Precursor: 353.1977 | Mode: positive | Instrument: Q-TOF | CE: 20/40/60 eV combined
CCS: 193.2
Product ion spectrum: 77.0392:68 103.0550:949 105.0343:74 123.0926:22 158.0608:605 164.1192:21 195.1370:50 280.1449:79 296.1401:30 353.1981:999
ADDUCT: [M+H]+
CANDIDATE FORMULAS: C20H24N4O2 (+1.4 ppm), C15H25ClN8 (+3.8 ppm), C13H29FN6S2 (+7.1 ppm), C15H22F2N8 (-8.9 ppm); 40 CHNOPSFCl formulas within 10 ppm
FORMULA: C20H24N4O2
PRECURSOR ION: C20H25N4O2+
FRAGMENTS: 280.1449 C17H18N3O+, 158.0608 C10H8NO+, 77.0392 C6H5+
DIAGNOSTIC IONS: 77.0392 = phenyl
SMILES: Cc1nn(Cc2ncc(-c3ccccc3)o2)c(C)c1C1COCCN1C
